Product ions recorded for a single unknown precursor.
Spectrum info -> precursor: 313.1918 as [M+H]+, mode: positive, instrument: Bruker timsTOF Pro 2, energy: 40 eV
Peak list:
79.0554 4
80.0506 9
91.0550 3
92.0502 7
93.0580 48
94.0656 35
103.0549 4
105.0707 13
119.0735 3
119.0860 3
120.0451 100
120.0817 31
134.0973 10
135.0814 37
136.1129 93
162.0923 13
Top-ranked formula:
C19H24N2O2
Assigned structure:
COc1ccc(CCNC(=O)C(c2ccncc2)C(C)C)cc1
